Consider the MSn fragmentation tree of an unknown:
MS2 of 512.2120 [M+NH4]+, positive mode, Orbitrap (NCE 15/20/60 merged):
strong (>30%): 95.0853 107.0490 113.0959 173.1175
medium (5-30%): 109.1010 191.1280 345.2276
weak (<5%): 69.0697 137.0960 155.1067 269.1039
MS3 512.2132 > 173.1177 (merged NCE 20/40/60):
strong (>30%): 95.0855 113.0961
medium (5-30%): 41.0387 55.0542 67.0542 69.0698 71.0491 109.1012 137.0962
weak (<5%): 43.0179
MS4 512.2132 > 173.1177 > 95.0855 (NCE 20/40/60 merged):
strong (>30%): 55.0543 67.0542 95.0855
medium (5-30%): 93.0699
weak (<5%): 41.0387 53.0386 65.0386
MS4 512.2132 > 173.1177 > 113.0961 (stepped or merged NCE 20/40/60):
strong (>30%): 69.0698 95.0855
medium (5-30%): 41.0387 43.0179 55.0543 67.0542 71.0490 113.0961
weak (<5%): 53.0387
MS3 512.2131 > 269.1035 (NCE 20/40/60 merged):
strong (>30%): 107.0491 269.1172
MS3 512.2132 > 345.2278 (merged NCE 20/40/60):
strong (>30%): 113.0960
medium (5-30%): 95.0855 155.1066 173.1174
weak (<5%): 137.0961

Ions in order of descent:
C24H34NO11+ -(C11H17NO5)-> C13H17O6+
Write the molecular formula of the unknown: C24H30O11. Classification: Organooxygen compounds / Carbohydrates and carbohydrate conjugates. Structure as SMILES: CC(O)C(O)(Cc1ccc(O)cc1)C(=O)OCc1ccc(OC2OC(CO)C(O)C(O)C2O)cc1. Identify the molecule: challenge-204.
